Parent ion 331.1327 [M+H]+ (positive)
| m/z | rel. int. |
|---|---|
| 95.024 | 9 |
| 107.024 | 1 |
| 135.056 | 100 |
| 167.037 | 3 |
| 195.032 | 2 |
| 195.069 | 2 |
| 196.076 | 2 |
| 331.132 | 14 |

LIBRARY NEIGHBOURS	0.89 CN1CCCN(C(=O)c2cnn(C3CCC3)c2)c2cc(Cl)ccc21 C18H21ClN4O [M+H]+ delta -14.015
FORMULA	C17H19ClN4O
SMILES	CN1CCCN(C(=O)c2cnn(C3CC3)c2)c2cc(Cl)ccc21
NAME	7-chloro-5-(1-cyclopropyl-1H-pyrazole-4-carbonyl)-1-methyl-2,3,4,5-tetrahydro-1H-1,5-benzodiazepine
INSTRUMENT	Bruker timsTOF Pro 2
COLLISION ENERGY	20/40/60 eV combined
CCS	176.8
